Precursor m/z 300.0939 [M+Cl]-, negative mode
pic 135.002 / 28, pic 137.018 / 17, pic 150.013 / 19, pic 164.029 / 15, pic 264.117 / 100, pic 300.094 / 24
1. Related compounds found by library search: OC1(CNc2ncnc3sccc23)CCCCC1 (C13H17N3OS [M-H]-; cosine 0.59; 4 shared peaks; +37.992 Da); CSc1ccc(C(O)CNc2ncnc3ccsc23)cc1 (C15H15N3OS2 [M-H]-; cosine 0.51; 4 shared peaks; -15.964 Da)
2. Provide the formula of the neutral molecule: C13H19N3OS
3. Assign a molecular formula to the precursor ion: C13H19ClN3OS-
4. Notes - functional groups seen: alcohol, thiophene, pyrimidine
5. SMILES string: CC(C)(C)CC(O)CNc1ncnc2ccsc12
6. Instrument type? Orbitrap ID-X, MSn scans merged into one pseudo-MS2
7. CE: merged NCE 15/20/40/60
